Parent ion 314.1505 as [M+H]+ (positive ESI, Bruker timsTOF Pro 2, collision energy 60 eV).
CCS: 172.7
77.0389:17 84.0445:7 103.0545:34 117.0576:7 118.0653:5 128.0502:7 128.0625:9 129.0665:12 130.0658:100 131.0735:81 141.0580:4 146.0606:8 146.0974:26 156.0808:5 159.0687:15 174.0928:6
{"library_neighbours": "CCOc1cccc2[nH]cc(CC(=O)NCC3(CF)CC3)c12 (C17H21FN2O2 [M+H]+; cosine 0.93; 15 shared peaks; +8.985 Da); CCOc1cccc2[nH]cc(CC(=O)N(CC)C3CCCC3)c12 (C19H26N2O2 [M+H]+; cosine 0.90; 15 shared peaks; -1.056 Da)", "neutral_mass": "313.1426", "formula": "C17H19N3O3", "precursor_ion": "C17H20N3O3+", "diagnostic_ions": "130.0658 = indolylmethyl (quinolinium), 77.0389 = phenyl", "smiles": "CCOc1cccc2[nH]cc(CC(=O)NCCc3ccon3)c12"}
